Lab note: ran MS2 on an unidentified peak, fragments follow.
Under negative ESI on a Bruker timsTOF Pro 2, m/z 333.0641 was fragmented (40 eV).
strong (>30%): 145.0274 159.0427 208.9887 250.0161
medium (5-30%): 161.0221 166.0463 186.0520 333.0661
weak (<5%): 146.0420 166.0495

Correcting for [M-H]-, the parent compound comes out at 333.0641 + 1.0073 = 334.0714 Da.
Accurate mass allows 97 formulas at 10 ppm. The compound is C12H13F3N4O2S (+0.7 ppm, 7 rings plus double bonds).
Fragments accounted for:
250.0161 C9H7F3NO2S-, loss of C3H5N3
208.9887 C7H4F3O2S-, loss of C5H8N4
145.0274 C7H4F3-, loss of C5H8N4O2S
Matched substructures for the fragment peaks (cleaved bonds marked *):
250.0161 *C(C)NS(=O)(=O)c1ccc(C(F)(F)F)cc1
208.9887 *S(=O)(=O)c1ccc(C(F)(F)F)cc1
145.0274 *c1ccc(C(F)(F)F)cc1
Note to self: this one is CC(NS(=O)(=O)c1ccc(C(F)(F)F)cc1)c1nncn1C, C12H13F3N4O2S.
Chiral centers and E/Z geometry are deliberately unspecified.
